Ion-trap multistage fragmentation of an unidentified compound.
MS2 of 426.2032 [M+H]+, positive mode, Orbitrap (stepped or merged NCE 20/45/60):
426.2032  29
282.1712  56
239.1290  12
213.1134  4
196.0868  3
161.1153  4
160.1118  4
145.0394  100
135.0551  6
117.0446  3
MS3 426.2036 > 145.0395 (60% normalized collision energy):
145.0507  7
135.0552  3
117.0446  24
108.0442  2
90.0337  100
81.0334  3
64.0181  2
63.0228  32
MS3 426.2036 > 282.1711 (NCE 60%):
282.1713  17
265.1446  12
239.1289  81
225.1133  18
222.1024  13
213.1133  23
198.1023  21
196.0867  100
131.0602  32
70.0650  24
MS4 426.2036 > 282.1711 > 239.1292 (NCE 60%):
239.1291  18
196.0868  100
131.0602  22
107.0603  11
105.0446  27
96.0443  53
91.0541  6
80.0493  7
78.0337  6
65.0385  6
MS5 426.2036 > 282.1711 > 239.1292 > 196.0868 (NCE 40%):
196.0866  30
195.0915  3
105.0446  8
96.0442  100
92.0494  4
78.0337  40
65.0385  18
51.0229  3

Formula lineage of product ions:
C24H24N7O+ -(C16H19N5)-> C8H5N2O+
C24H24N7O+ -(C8H4N2O)-> C16H20N5+ -(C2H5N)-> C14H15N4+ -(C2H5N)-> C12H10N3+
Question: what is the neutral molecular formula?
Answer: C24H23N7O
Question: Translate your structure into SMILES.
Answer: O=C(c1ccc2nc[nH]c2c1)N1CCN(c2nc(-c3ccccn3)nc3c2CCC3)CC1
